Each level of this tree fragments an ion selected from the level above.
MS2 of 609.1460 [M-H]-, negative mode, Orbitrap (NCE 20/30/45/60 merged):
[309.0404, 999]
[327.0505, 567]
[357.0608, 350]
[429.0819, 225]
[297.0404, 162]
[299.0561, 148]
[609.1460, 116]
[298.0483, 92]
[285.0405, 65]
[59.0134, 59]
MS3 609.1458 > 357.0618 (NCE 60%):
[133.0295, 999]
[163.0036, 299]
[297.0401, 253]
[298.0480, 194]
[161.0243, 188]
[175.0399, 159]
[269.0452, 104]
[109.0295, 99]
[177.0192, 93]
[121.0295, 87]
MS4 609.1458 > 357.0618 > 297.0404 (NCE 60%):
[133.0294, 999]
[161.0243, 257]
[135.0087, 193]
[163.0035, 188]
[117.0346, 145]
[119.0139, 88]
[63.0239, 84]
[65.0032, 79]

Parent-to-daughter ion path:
C27H29O16- -(C9H16O8)-> C18H13O8- -(C2H4O2)-> C16H9O6-
FORMULA	C27H30O16
CLASS	Flavonoids
NAME	2''-O-beta-L-galactopyranosylorientin
SMILES	C1(O)C(O)C(CO)OC(OC2C(c3c(O)cc(O)c4c(=O)cc(-c5ccc(O)c(O)c5)oc34)OC(CO)C(O)C2O)C1O
